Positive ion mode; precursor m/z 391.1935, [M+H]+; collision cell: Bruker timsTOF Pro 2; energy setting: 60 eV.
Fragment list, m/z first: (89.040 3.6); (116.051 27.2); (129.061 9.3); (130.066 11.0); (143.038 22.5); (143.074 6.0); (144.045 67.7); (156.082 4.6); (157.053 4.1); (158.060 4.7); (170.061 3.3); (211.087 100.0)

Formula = C23H23FN4O
Precursor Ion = C23H24FN4O+
Smiles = N#CCCCn1cc(C(=O)N2CCN(c3ccc(F)cc3)CC2)c2ccccc21
Name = 4-{3-[4-(4-fluorophenyl)piperazine-1-carbonyl]-1H-indol-1-yl}butanenitrile
